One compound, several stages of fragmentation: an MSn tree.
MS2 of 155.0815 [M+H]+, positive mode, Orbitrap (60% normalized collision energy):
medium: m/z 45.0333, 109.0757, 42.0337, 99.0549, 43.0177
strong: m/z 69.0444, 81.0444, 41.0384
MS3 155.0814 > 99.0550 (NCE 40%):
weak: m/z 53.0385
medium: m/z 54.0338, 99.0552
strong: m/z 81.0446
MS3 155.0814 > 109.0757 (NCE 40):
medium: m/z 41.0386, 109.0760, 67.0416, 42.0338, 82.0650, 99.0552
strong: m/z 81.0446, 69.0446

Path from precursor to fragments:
C7H11N2O2+ -(C3H4O)-> C4H7N2O+
C7H11N2O2+ -(CH2O2)-> C6H9N2+
Formula	C7H10N2O2
Smiles	CCC(C(=O)O)n1cccn1
Name	2-(1H-pyrazol-1-yl)butanoic acid
